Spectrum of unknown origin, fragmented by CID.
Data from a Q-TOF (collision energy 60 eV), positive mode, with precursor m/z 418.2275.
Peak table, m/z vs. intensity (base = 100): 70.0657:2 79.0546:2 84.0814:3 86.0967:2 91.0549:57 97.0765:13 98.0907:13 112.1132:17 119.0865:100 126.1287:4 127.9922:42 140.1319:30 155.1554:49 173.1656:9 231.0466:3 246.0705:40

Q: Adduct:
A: [M+H]+
Q: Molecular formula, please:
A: C21H31N5O2S
Q: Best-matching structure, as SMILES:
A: N(C(=O)N1CCN(CC(C)(C)O)CC1C)c1nnc(C(C)(C)c2ccccc2)s1
